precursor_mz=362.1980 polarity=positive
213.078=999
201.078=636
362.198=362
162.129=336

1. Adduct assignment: [M+H]+
2. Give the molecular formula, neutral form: C21H23N5O
3. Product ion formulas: 213.078 C11H9N4O+; 201.078 C10H9N4O+; 162.129 C11H16N+
4. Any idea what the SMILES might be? CCc1ccc(NCc2nnc3n(C)c(=O)c4ccccc4n23)cc1CC
5. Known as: 1-{[(3,4-diethylphenyl)amino]methyl}-4-methyl-4H,5H-[1,2,4]triazolo[4,3-a]quinazolin-5-one
6. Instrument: Bruker timsTOF Pro 2
7. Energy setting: 20 eV
8. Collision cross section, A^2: 192.7
